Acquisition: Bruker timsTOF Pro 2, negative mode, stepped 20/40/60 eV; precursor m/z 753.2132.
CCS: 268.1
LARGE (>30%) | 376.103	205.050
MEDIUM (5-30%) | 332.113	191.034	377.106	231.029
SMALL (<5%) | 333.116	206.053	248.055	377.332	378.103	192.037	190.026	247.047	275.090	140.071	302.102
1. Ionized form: [2M-H]-
2. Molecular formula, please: C19H20FNO4S
3. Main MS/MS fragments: 332.113 C18H19FNO2S-; 231.029 C13H8FOS-; 191.034 C11H8FS-
4. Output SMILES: Cc1cc(C(=O)N(CC(=O)O)C2CCOCC2)sc1-c1ccc(F)cc1
